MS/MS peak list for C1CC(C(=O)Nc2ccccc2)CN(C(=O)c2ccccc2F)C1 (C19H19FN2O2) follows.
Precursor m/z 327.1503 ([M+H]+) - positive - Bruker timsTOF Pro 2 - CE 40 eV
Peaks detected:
95.029	8,
123.024	100,
152.051	3,
206.098	5
